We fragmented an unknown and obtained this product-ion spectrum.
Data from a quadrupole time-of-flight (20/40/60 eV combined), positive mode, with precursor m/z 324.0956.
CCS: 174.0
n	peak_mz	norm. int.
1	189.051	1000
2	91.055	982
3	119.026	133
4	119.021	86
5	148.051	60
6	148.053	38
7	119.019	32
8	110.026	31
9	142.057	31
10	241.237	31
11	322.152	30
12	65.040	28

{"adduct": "[M+H]+", "formula": "C15H12F3N3O2", "smiles": "N#Cc1c[nH]c(C(=O)NCc2ccc(OCC(F)(F)F)cc2)c1"}
